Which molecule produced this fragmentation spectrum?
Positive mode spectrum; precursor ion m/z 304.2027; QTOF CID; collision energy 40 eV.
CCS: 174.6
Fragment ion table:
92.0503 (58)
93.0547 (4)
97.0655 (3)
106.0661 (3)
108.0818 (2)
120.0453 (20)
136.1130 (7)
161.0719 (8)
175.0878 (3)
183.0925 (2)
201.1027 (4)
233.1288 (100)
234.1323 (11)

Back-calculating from [M+H]+, 304.2027 - 1.0073 yields a neutral mass of 303.1954 Da.
Searched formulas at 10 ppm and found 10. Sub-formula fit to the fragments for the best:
C17H25N3O2 +2.5 ppm, 94%
C12H26ClN7 +5.3 ppm, 62%
C10H22FN9O +7.5 ppm, 80%
Result: C17H25N3O2 explains the most MS/MS signal at +2.5 ppm, RDBE 7.
Which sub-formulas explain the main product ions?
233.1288 C13H17N2O2+, loss of pyrrolidine (C4H9N)
201.1027 C12H13N2O+, loss of C5H13NO
175.0878 C10H11N2O+, loss of C7H15NO
161.0719 C9H9N2O+, loss of C8H17NO
136.1130 C9H14N+, loss of C8H12N2O2
120.0453 C7H6NO+, loss of C10H20N2O
92.0503 C6H6N+, loss of C11H20N2O2
Our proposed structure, COC1CC(CN2CCCC2)N(C(=O)c2cccc(C)n2)C1, matches the formula C17H25N3O2.
